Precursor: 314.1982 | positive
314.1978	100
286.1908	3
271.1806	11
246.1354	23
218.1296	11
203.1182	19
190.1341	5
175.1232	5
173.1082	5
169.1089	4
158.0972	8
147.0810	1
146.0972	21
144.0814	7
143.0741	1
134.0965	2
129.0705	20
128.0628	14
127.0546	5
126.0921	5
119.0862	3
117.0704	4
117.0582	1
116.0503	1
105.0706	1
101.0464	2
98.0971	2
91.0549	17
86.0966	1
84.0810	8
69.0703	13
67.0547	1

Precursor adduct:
[M+H]+
Possible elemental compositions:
C17H23N5O (+2.1 ppm), C15H28N3O2P (-3.2 ppm), C9H27N7O3S (+4.2 ppm), C16H27NO5 (+6.4 ppm), C10H28N5O4P (+9.7 ppm); 17 CHNOPSFCl formulas within 10 ppm
What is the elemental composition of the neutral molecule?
C17H23N5O
Can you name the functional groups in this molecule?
amide; benzene ring
Tentative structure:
CC(NC(=O)Cn1nnnc1CCCc1ccccc1)C1CC1
Instrument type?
Bruker timsTOF Pro 2
CE:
stepped 20/40/60 eV
CCS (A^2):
178.1
